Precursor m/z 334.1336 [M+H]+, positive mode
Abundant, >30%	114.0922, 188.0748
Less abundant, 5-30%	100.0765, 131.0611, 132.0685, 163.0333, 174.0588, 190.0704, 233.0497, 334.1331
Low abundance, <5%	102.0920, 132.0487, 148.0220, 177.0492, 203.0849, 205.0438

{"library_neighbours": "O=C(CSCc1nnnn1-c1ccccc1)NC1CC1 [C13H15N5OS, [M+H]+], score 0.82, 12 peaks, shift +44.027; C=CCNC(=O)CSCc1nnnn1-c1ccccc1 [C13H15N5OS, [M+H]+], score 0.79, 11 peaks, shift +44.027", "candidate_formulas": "C15H19N5O2S (+1.1 ppm), C9H25Cl2N7S (-1.8 ppm), C12H23ClF3N3S (+3.0 ppm), C13H24N3O3PS (-3.8 ppm), C9H21F2N5O4S (-5.7 ppm); 55 CHNOPSFCl formulas within 10 ppm", "formula": "C15H19N5O2S", "fragments": "233.0497 C10H9N4OS+; 188.0748 C8H14NO2S+; 174.0588 C7H12NO2S+; 114.0922 C6H12NO+; 100.0765 C5H10NO+", "smiles": "CC1CN(C(=O)CSCc2nnnn2-c2ccccc2)CCO1", "instrument": "Bruker timsTOF Pro 2", "collision_energy": "20 eV", "ccs": "178.4"}
